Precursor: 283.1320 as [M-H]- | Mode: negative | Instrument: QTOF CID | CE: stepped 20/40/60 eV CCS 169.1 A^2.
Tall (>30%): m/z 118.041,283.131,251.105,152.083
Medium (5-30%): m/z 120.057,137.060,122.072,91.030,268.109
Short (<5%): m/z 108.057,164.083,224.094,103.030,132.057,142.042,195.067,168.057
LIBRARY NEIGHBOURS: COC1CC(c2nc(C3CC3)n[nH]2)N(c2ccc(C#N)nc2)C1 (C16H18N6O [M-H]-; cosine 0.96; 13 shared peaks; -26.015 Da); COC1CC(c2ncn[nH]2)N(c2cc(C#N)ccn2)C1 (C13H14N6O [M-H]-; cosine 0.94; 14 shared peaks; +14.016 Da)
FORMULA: C14H16N6O
GROUPS: methoxy, nitrile, pyridine, pyrrolidine
SMILES: n1c(C)n[nH]c1C1CC(OC)CN1c1ccc(C#N)nc1
NAME: 5-[(2S,4R)-4-methoxy-2-(3-methyl-1H-1,2,4-triazol-5-yl)pyrrolidin-1-yl]pyridine-2-carbonitrile
